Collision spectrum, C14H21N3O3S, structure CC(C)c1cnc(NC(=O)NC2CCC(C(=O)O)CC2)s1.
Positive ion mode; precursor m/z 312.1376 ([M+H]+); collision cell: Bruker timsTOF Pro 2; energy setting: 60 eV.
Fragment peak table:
peak_mz:74.006 int:4
peak_mz:79.055 int:3 assignment:C6H7+
peak_mz:81.070 int:9 assignment:C6H9+
peak_mz:84.081 int:3 assignment:C5H10N+
peak_mz:85.010 int:4
peak_mz:100.009 int:4 assignment:C3H4N2S+
peak_mz:101.017 int:55 assignment:C3H5N2S+
peak_mz:103.013 int:3
peak_mz:127.033 int:97 assignment:C5H7N2S+
peak_mz:128.040 int:100 assignment:C5H8N2S+
peak_mz:129.028 int:6
peak_mz:130.036 int:5
peak_mz:143.064 int:75 assignment:C6H11N2S+
peak_mz:145.060 int:5
peak_mz:154.020 int:5 assignment:C6H6N2OS+
peak_mz:169.043 int:4 assignment:C7H9N2OS+
